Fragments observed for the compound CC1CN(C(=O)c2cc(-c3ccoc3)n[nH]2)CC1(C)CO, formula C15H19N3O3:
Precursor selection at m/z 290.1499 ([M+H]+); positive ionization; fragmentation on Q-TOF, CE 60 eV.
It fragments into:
78.0340/331 <C5H4N+>
105.0340/57 <C7H5O+>
105.0450/373 <C6H5N2+>
106.0294/417
112.1127/62 <C7H14N+>
133.0402/999 <C7H5N2O+>
134.0243/483
161.0352/618 <C8H5N2O2+>
